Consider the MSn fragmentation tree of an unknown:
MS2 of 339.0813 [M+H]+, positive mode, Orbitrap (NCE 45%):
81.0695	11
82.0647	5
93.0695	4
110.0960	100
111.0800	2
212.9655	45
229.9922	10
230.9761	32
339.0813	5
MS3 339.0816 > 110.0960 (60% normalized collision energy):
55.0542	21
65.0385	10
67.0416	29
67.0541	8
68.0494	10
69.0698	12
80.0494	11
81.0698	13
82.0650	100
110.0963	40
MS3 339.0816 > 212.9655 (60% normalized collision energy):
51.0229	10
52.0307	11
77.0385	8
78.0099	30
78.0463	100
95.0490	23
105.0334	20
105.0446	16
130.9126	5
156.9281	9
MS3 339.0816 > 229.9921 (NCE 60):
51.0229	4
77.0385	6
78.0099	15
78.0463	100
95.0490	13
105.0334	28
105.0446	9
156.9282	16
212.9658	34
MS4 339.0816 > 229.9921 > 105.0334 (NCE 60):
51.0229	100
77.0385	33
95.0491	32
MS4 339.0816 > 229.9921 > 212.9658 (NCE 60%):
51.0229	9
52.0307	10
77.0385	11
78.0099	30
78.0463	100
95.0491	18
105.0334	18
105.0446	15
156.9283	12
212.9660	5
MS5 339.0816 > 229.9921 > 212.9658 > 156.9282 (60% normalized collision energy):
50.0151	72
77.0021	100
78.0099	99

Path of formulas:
C14H20BrN4O+ -(C7H8BrN3O)-> C7H12N+
C14H20BrN4O+ -(C7H14N2)-> C7H6BrN2O+
C14H20BrN4O+ -(C7H11N)-> C7H9BrN3O+ -(BrH4N3)-> C7H5O+
C14H20BrN4O+ -(C7H11N)-> C7H9BrN3O+ -(H3N)-> C7H6BrN2O+ -(C2H4N2)-> C5H2BrO+
{"formula": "C14H19BrN4O", "smiles": "O=C(NC12CCCC1NCC2)c1nn2c(c1Br)CCC2"}
